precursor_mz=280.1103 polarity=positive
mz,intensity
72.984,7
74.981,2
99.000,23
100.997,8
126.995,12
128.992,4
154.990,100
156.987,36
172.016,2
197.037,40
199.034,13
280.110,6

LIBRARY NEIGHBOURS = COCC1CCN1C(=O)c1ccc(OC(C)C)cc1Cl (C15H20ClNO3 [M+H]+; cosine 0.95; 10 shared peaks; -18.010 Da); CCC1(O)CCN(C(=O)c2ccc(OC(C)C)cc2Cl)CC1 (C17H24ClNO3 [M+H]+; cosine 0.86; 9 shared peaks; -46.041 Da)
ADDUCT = [M+H-H2O]+
NEUTRAL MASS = 297.1132
FORMULA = C15H20ClNO3
FRAGMENTS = 197.037 C10H10ClO2+; 154.990 C7H4ClO2+; 126.995 C6H4ClO+; 99.000 C5H4Cl+
RDBE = 6
NAME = 2-chloro-4-(propan-2-yloxy)-N-[(1r,3s)-3-hydroxy-3-methylcyclobutyl]benzamide
SMILES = CC(C)Oc1ccc(C(=O)NC2CC(C)(O)C2)c(Cl)c1
INSTRUMENT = Bruker timsTOF Pro 2
COLLISION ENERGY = 20/40/60 eV combined
CCS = 167.4
